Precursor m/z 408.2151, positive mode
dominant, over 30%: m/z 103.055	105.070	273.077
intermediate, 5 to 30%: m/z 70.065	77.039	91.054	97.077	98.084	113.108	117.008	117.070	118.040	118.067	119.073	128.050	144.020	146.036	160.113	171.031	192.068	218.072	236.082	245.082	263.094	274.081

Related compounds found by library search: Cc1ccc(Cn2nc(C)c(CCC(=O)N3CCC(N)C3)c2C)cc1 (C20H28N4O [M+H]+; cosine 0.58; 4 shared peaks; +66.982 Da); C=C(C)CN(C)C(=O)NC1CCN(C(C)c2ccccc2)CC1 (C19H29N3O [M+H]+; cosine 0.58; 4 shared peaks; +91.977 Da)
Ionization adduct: [M+H]+
Which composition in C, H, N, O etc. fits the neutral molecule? C21H25N7O2
What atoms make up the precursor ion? C21H26N7O2+
Informative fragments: 77.039 = phenyl
Structure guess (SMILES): CN1CCN(CC(NC(=O)c2ccnc3c(C(N)=O)cnn23)c2ccccc2)CC1
MS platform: Bruker timsTOF Pro 2
Which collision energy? 60 eV
CCS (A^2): 204.2
